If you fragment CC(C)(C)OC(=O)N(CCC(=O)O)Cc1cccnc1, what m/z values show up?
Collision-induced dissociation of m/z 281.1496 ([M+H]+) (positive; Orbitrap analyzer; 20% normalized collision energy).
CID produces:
# major [over 30%]
225.087 [C10H13N2O4+]
# moderate [5 to 30%]
181.097 [C9H13N2O2+] 281.150 [C14H21N2O4+]
# minor [up to 5%]
92.049 [C6H6N+] 94.065 [C6H8N+] 207.077 [C10H11N2O3+] 121.076 [C7H9N2+]
